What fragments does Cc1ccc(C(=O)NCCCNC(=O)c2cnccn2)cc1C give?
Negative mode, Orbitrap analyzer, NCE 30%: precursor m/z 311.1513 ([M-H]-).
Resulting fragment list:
41.998[999] [CNO-]
311.151[590] [C17H19N4O2-]
231.113[131] [C13H15N2O2-]
122.035[88] [C5H4N3O-]
148.076[67] [C9H10NO-]
